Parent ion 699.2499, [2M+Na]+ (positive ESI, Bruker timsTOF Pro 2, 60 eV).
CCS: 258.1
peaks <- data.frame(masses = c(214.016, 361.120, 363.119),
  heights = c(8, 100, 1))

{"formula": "C16H22N2O4S", "precursor_ion": "C32H44N4NaO8S2+", "fragments": "214.016 C8H8NO4S+", "groups": "carboxylic acid, sulfonamide, benzene ring, piperidine", "smiles": "CC1CN(S(=O)(=O)N2CCCC(C(=O)O)C2)Cc2ccccc21"}
